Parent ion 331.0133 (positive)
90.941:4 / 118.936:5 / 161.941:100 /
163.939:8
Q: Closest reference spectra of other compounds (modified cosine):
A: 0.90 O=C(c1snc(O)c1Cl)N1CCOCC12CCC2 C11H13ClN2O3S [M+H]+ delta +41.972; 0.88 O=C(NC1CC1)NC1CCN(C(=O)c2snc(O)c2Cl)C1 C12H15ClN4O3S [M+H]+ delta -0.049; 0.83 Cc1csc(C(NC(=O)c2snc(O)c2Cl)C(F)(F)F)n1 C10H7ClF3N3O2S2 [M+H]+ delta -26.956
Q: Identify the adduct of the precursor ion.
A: [M+H]+
Q: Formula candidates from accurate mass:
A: C10H10ClF3N2O3S (+2.3 ppm), C13H4ClFN6O2 (-2.4 ppm), C12H10O9S (+4.5 ppm), C11H3ClF4N6 (+5.0 ppm), C9H8F2O11 (+7.7 ppm); 115 CHNOPSFCl formulas within 10 ppm
Q: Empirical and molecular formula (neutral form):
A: C10H10ClF3N2O3S
Q: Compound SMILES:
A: CC1C(C(F)(F)F)OCCN1C(=O)c1snc(O)c1Cl
Q: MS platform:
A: Bruker timsTOF Pro 2
Q: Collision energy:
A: 40 eV
Q: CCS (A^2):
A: 233.7
